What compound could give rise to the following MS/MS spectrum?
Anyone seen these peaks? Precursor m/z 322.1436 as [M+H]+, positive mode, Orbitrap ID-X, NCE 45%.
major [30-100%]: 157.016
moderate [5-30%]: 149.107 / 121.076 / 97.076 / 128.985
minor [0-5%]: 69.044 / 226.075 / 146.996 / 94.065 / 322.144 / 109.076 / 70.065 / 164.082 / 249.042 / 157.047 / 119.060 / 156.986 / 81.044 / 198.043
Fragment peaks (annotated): 157.016 C6H6ClN2O+, 149.107 C9H13N2+, 121.076 C7H9N2+
Formula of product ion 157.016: C6H6ClN2O+
Based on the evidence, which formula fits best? C15H20ClN5O
Present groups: amide, pyrrolidine, pyrazole, aryl chloride
Inferred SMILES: CCn1nccc1C1CCCN1C(=O)c1c(Cl)cnn1CC
Compound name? 5-[1-(4-CHLORO-1-ETHYL-1H-PYRAZOLE-5-CARBONYL)PYRROLIDIN-2-YL]-1-ETHYL-1H-PYRAZOLE
